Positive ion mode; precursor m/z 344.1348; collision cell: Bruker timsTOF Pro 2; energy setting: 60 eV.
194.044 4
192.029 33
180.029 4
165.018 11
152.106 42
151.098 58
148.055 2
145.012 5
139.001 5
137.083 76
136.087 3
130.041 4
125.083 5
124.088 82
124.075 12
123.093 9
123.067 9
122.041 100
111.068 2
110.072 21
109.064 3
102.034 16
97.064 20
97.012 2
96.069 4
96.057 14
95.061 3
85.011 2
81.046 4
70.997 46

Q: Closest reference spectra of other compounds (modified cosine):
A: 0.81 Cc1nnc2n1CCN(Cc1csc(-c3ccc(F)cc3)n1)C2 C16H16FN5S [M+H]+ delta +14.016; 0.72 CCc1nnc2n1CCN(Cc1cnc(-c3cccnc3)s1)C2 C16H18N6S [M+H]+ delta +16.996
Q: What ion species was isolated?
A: [M+H]+
Q: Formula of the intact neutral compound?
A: C17H18FN5S
Q: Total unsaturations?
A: 11
Q: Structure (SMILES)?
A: CCc1nnc2n1CCN(Cc1csc(-c3ccccc3F)n1)C2
